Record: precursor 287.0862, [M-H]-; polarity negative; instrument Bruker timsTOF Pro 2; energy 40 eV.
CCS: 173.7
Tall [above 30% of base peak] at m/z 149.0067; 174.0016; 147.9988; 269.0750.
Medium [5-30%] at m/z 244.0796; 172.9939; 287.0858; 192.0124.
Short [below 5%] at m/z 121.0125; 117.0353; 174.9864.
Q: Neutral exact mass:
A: 288.0932
Q: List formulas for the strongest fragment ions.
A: 269.0750 C15H13N2OS-, 244.0796 C14H14NOS-, 174.0016 C9H4NOS-, 172.9939 C9H3NOS-
Q: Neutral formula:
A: C15H16N2O2S
Q: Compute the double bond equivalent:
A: 9
Q: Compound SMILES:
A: NC(=O)c1cc(-c2csc(C3CCCC3)n2)ccc1O
Q: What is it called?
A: 5-(2-cyclopentyl-1,3-thiazol-4-yl)-2-hydroxybenzamide
